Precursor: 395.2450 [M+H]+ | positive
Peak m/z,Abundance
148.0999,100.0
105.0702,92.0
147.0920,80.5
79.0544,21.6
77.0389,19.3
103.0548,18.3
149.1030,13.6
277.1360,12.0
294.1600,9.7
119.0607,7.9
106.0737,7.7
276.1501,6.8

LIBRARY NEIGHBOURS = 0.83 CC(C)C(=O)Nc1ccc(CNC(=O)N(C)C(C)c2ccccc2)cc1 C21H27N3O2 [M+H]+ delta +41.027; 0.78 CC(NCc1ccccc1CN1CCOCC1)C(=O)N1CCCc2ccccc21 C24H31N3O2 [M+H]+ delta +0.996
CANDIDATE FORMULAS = C23H30N4O2 (+2.1 ppm), C20H34ClF3N2 (+3.7 ppm), C17H35ClN4O4 (+7.7 ppm), C15H29F3N8O (-9.9 ppm); 46 CHNOPSFCl formulas within 10 ppm
FORMULA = C23H30N4O2
FRAGMENTS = 148.0999 C9H12N2+, 147.0920 C9H11N2+, 105.0702 C8H9+
SMILES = C(NC(=O)c1cc(N2CCCC2)ccn1)c1cccc(CN2CCOC(C)C2)c1
INSTRUMENT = Bruker timsTOF Pro 2
COLLISION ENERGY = 60 eV
CCS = 195.2
